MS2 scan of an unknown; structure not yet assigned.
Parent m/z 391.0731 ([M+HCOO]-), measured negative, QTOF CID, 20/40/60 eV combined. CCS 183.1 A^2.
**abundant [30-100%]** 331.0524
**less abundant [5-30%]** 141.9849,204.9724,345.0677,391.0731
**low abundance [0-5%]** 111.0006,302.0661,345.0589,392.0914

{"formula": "C14H19ClN2O4S", "smiles": "COc1ccc(S(=O)(=O)N2CCCC(CC(N)=O)C2)cc1Cl", "name": "2-[1-(3-chloro-4-methoxybenzenesulfonyl)piperidin-3-yl]acetamide"}
